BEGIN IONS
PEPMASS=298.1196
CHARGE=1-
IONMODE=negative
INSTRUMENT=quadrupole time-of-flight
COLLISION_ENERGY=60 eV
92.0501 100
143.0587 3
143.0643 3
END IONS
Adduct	[M-H]-
Formula	C16H17N3O3
Smiles	O=C(O)C1CCCN(C(=O)c2cncn2-c2ccccc2)C1
